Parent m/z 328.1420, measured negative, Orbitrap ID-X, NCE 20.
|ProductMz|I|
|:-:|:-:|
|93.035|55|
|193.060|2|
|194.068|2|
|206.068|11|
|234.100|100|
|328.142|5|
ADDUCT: [M-H]-
FORMULA: C16H19N5O3
SMILES: Cn1c(=O)c2c(nc(N)n2CCCOc2ccccc2)n(C)c1=O
